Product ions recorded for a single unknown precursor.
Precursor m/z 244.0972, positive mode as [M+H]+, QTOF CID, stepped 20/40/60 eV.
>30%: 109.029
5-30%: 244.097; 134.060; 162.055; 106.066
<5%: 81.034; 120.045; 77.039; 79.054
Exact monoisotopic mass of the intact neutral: 243.0895. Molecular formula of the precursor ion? C14H14NO3+. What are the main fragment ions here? 162.055 C9H8NO2+; 134.060 C8H8NO+; 109.029 C6H5O2+; 106.066 C7H8N+; 81.034 C5H5O+. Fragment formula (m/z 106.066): C7H8N+. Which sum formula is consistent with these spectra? C14H13NO3. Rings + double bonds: 9. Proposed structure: Cc1ccoc1C(=O)N1CCOc2ccccc21.
